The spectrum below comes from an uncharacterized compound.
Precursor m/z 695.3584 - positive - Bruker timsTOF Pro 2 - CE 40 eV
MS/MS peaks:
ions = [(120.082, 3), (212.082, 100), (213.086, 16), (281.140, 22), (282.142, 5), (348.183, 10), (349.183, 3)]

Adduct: [2M+H]+. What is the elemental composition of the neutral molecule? C20H21N5O. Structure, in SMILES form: O=C(c1ccc(-c2nc(C3CC3)n[nH]2)cc1)N1CCCC1c1ccc[nH]1.
